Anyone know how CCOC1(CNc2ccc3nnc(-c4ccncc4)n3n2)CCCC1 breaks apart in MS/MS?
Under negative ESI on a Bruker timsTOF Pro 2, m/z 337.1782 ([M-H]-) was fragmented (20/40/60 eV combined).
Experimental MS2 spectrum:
337.1785	100	C18H21N6O-
196.0631	58	C10H6N5-
291.1370	13	C16H15N6-
117.0465	10
168.0571	9
141.0459	8
169.0517	6
263.1043	3	C14H11N6-
171.0675	3
309.1476	2	C16H17N6O-
